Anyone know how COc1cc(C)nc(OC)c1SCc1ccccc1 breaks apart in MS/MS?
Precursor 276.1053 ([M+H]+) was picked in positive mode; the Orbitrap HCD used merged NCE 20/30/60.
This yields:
91.0539 69 C7H7+
93.0569 16 C6H7N+
138.0368 14 C7H8NS+
139.0447 26 C7H9NS+
152.0703 11 C8H10NO2+
170.0268 11 C7H8NO2S+
185.0503 38 C8H11NO2S+
276.1052 100 C15H18NO2S+
